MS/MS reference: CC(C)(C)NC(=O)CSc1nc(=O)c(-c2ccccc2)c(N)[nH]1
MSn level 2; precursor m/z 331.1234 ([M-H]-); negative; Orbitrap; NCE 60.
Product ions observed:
257.1410 [15]
232.0547 [10] = C11H10N3OS-
218.0391 [14] = C10H8N3OS-
202.0616 [4]
201.0778 [28]
186.0669 [13] = C10H8N3O-
159.0561 [17]
141.0455 [26] = C9H5N2-
140.9766 [3]
116.0503 [100]
114.9972 [6]
97.9706 [2]
97.0768 [13]
89.0177 [6]
75.0021 [4]
72.9750 [17] = C2HOS-
71.9911 [3] = C2H2NS-
57.9753 [50] = CNS-
41.9981 [22] = CNO-
41.0143 [4]
